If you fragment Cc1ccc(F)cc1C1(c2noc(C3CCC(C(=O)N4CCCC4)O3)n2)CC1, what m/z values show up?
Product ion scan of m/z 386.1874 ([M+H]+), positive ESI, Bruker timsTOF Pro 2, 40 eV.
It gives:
BEGIN PEAKS
70.066(3) <C4H8N+>
98.061(21) <C5H8NO+>
109.046(9) <C7H6F+>
140.108(100) <C8H14NO+>
147.061(2) <C10H8F+>
149.077(11) <C10H10F+>
168.103(52)
191.099(6) <C11H12FN2+>
END PEAKS
